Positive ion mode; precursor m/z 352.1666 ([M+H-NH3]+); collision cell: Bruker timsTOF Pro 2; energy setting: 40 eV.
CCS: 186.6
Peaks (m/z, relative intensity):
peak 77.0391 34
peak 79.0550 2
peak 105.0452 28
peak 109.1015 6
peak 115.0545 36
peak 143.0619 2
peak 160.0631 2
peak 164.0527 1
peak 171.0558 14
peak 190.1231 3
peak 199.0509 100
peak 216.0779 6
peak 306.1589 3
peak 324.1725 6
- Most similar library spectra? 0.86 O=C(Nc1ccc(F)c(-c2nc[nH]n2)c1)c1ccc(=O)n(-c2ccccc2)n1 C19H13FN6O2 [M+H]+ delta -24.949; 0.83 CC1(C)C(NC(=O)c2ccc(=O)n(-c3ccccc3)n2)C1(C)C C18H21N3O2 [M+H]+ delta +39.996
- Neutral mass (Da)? 368.1848
- Formulas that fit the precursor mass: C17H25FN4O4 (-0.3 ppm), C20H24N4O3 (+2.8 ppm), C12H29ClN8OS (-4.0 ppm), C16H30ClFN2O4 (-5.3 ppm); 56 CHNOPSFCl formulas within 10 ppm
- State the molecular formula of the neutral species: C20H24N4O3
- Assign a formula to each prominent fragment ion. 324.1725 C19H22N3O2+; 306.1589 C19H20N3O+; 216.0779 C11H10N3O2+; 199.0509 C11H7N2O2+; 171.0558 C10H7N2O+; 109.1015 C8H13+; 77.0391 C6H5+
- Neutral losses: CO (carbon monoxide) to 324.1725
- Elucidated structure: CC1(C)CCC(NC(=O)c2ccc(=O)n(-c3ccccc3)n2)(C(N)=O)CC1
- Compound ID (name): N-(1-carbamoyl-4,4-dimethylcyclohexyl)-6-oxo-1-phenyl-1,6-dihydropyridazine-3-carboxamide
